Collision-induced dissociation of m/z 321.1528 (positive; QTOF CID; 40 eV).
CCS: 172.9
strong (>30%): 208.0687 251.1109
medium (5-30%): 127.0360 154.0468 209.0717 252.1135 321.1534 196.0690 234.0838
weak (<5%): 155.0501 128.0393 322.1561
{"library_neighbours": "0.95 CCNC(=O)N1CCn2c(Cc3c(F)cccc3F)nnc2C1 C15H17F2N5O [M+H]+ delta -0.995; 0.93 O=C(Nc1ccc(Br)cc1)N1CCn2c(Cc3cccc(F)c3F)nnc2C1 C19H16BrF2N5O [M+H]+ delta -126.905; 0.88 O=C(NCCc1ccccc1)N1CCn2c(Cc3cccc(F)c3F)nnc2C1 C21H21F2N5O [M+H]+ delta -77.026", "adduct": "[M+H]+", "neutral_mass": "320.1449", "candidate_formulas": "C16H18F2N4O (+2.0 ppm), C14H23F2N2O2P (-3.1 ppm), C10H21ClN8O2 (-6.5 ppm), C12H24ClF3N2O2 (-7.2 ppm), C10H23ClF2N4O3 (+8.9 ppm); 36 CHNOPSFCl formulas within 10 ppm", "formula": "C16H18F2N4O", "precursor_ion": "C16H19F2N4O+", "smiles": "CC(C)C(=O)N1CCn2c(Cc3c(F)cccc3F)nnc2C1"}
